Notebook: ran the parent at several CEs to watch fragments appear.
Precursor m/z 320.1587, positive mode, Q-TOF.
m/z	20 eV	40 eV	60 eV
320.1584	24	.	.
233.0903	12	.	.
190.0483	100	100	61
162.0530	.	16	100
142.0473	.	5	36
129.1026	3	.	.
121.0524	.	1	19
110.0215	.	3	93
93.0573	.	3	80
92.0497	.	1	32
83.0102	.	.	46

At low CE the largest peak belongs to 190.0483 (C8H7F3NO+); by high CE, 162.0530 (C7H7F3N+) is largest.
1. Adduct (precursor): [M+H]+
2. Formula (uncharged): C14H20F3N3O2
3. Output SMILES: c1(CN(C)CC(=O)NC(C)C)ccc(OCC(F)(F)F)nc1
